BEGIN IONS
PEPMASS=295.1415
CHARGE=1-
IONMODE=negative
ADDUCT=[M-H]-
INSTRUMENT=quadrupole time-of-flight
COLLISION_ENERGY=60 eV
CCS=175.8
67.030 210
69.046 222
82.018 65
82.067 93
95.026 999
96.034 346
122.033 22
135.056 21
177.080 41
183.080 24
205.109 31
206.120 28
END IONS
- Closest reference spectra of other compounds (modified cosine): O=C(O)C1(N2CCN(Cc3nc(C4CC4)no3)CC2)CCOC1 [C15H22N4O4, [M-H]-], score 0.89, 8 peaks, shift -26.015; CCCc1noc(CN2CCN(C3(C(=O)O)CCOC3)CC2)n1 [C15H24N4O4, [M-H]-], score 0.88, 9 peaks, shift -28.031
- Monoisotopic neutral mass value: 296.1485
- Which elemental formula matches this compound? C13H20N4O4
- Functional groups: carboxylic acid, tertiary amine, piperazine
- Structure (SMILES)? Cc1noc(CN2CCN(C3(C(=O)O)CCOC3)CC2)n1
